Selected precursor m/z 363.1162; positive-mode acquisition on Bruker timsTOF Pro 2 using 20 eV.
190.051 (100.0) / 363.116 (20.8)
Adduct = [M+H]+
Neutral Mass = 362.1078
Formula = C18H16F2N2O4
Groups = amide; carbamate; benzene ring
Smiles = O=C(Nc1ccccc1OCC(F)F)c1cccc(N2CCOC2=O)c1
Name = N-[2-(2,2-difluoroethoxy)phenyl]-3-(2-oxo-1,3-oxazolidin-3-yl)benzamide
